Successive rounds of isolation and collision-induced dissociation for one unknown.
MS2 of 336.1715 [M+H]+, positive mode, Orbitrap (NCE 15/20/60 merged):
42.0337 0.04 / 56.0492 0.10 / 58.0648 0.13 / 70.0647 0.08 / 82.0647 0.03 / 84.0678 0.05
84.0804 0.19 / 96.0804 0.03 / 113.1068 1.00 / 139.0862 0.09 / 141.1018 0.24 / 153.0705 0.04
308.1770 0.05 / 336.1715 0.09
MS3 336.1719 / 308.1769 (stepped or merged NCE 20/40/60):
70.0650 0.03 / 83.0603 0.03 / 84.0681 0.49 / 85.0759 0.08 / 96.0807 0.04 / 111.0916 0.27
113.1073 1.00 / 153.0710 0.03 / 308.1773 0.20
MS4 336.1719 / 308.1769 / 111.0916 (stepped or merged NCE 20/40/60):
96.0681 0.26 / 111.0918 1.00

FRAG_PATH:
C17H23FN3O3+, minus CO gives C16H23FN3O2+, minus C10H12FNO2 gives C6H11N2+
FORMULA	C17H22FN3O3
SMILES	COc1ccc(CCNC(=O)N2CCN(C3CC3)C(=O)C2)cc1F
